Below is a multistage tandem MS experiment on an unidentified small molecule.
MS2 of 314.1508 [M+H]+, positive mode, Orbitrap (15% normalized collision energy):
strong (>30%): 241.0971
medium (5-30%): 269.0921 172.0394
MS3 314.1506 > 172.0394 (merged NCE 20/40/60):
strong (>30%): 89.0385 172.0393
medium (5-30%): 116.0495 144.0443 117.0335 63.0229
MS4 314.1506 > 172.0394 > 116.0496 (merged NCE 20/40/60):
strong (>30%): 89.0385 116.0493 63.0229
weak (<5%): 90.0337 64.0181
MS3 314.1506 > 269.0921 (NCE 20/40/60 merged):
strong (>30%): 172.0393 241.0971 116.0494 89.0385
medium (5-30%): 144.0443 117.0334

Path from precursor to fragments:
C17H20N3O3+ -(C7H14N2O)-> C10H6NO2+ -(C2O2)-> C8H6N+
C17H20N3O3+ -(C2H7N)-> C15H13N2O3+
- Provide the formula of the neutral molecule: C17H19N3O3
- Top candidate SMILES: CN(C)C(=O)C1CCCN1C(=O)c1ocnc1-c1ccccc1
